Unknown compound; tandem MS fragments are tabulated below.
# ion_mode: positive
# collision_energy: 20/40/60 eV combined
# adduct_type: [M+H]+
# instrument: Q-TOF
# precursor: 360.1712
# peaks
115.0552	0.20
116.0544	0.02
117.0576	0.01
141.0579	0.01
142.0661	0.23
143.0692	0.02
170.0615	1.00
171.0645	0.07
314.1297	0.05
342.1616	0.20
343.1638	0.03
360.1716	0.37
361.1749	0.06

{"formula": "C22H21N3O2", "groups": "amide; lactam; benzene ring; pyridine", "smiles": "CCN1C(=O)CCc2cc(NC(=O)c3cccc4ccc(C)nc34)ccc21"}
